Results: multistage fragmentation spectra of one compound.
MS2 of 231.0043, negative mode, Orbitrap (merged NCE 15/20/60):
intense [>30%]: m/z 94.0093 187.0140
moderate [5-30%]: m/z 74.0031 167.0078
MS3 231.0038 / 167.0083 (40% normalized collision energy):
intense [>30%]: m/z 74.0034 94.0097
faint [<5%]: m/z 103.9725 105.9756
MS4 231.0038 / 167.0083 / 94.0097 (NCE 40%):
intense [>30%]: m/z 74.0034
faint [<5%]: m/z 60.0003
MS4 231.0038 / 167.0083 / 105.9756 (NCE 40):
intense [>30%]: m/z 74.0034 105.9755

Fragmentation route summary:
C8H5F2N2O2S-, minus CHFO2 gives C7H4FN2S-, minus C2H4FN gives C5NS-
Precursor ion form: [M-H]-
Which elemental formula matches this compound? C8H6F2N2O2S
2D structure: Cn1nc(C(F)F)c2cc(C(=O)O)sc21
Compound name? 3-(difluoromethyl)-1-methyl-1H-thieno[2,3-c]pyrazole-5-carboxylic acid
